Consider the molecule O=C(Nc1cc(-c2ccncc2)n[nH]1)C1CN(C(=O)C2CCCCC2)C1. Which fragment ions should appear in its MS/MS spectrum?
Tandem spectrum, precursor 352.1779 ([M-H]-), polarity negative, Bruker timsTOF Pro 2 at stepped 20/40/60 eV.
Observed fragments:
STRONG:
159.0675, 171.0679, 352.1784
MEDIUM:
185.0466, 213.0783, 225.0794
WEAK:
126.0927, 169.0520
